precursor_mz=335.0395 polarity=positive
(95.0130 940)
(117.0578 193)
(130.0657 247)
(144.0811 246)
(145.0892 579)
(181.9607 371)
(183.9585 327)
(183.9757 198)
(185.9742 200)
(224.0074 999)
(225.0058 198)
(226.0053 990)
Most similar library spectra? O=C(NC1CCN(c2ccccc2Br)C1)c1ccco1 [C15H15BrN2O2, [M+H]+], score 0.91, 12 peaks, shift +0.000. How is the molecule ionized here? [M+H]+. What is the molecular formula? C15H15BrN2O2. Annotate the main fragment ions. 224.0074 C10H11BrN+; 181.9607 C7H5BrN+; 145.0892 C10H11N+; 130.0657 C9H8N+; 95.0130 C5H3O2+. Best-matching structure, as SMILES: O=C(NC1CCN(c2ccc(Br)cc2)C1)c1ccco1. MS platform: Bruker timsTOF Pro 2. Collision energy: 40 eV. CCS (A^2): 168.7.
